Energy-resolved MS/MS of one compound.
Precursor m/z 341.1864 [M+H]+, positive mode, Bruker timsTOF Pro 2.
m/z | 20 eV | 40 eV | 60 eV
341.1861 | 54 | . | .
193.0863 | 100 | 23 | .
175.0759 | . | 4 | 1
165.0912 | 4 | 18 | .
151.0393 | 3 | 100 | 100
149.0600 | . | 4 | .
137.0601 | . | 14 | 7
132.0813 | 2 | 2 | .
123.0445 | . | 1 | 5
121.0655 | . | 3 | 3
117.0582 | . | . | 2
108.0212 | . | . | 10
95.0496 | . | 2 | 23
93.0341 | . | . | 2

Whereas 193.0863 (C11H13O3+) is the most intense fragment under gentle conditions, 151.0393 (C8H7O3+) prevails under harsh ones.
Determine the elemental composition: C20H24N2O3
Proposed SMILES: CCCOc1cc(OC)ccc1C(=O)NCC1(c2ccccn2)CC1
